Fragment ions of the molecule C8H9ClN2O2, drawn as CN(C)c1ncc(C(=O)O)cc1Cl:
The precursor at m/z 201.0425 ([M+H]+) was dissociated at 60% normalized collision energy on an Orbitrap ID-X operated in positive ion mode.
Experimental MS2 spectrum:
strong (>30%): 158.0001
medium (5-30%): 114.0103 141.0212 156.9923 185.0111
weak (<5%): 44.0494 78.0336 93.0571 96.0441 123.0313 127.9895 128.0259 130.0051 138.9818 186.0189 199.0267
